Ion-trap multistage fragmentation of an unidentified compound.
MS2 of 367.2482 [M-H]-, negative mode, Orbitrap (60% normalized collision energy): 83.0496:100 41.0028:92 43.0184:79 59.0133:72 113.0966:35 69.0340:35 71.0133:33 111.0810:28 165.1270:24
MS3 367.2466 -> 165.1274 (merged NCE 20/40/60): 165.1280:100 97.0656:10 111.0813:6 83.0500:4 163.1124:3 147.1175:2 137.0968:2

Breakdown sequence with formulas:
C21H35O5- -(C10H18O4)-> C11H17O-
What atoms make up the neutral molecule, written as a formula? C21H36O5. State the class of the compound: Lipids and lipid-like molecules > Fatty Acyls > Eicosanoids. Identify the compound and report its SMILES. CCCCCC(C)(O)C=CC1C(O)CC(O)C1CC=CCCCC(=O)O. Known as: Carboprost.
